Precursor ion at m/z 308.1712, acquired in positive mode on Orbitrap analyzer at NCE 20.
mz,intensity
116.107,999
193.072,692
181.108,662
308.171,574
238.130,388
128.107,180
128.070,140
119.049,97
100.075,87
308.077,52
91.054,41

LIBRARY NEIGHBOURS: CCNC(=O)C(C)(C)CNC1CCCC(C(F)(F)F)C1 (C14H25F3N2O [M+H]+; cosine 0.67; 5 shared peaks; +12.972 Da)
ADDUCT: [M+H]+
FORMULA: C14H21N5O3
FRAGMENTS: 238.130 C10H16N5O2+; 193.072 C8H9N4O2+; 181.108 C8H13N4O+
SMILES: CCCC(=O)NCC(=O)Nc1cnc(N2CCOCC2)nc1
